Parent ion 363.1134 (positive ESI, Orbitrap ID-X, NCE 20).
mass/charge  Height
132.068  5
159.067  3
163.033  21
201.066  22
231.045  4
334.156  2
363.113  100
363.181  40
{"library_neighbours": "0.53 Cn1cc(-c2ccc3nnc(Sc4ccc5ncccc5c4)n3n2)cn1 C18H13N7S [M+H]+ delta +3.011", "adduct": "[M+H]+", "neutral_mass": "362.1062", "candidate_formulas": "C17H14N8S (-0.2 ppm), C12H25F2N2O2PS2 (-0.5 ppm), C15H29Cl2FS2 (-2.9 ppm), C16H18N4O4S (+3.4 ppm), C11H24FN2O6PS (-4.3 ppm); 59 CHNOPSFCl formulas within 5 ppm", "formula": "C17H14N8S", "precursor_ion": "C17H15N8S+"}
